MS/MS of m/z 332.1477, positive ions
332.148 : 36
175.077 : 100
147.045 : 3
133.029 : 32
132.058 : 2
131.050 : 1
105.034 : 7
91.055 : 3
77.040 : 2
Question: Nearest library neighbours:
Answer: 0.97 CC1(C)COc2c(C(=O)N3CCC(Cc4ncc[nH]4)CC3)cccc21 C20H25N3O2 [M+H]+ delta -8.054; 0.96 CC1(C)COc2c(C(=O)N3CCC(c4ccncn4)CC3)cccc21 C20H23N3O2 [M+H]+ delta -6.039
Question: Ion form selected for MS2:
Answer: [M+H]+
Question: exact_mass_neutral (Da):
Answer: 331.1395
Question: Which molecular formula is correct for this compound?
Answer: C16H20F3NO3
Question: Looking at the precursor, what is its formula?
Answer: C16H21F3NO3+
Question: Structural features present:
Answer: amide, alcohol, benzene ring, trifluoromethyl
Question: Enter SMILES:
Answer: CCC(NC(=O)c1cccc2c1OCC2(C)C)C(O)C(F)(F)F
Question: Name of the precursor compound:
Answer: 3,3-dimethyl-N-(1,1,1-trifluoro-2-hydroxypentan-3-yl)-2,3-dihydro-1-benzofuran-7-carboxamide
Question: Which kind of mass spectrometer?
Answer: Bruker timsTOF Pro 2
Question: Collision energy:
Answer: 20/40/60 eV combined
